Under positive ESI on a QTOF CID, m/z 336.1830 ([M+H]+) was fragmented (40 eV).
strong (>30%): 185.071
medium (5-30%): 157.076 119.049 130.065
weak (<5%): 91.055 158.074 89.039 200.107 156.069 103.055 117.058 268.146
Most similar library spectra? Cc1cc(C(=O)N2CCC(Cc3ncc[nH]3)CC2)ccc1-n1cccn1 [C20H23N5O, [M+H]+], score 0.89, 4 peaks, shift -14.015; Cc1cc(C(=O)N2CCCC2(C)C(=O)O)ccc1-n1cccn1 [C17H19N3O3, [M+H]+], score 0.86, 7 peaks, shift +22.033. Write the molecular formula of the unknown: C19H21N5O. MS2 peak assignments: 185.071 C11H9N2O+; 157.076 C10H9N2+; 130.065 C9H8N+; 119.049 C8H7O+; 91.055 C7H7+. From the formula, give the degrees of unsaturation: 12. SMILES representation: O=C(c1cccc(Cn2ccnc2)c1)N1CCCC(n2cccn2)C1.
